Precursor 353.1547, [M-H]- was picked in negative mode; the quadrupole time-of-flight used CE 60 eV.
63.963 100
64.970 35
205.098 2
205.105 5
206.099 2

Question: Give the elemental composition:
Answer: C17H26N2O4S
Question: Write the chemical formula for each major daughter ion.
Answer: 64.970 HO2S-; 63.963 O2S-
Question: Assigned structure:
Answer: CCc1ccc(C(=O)O)cc1S(=O)(=O)N1CCN(CC(C)C)CC1
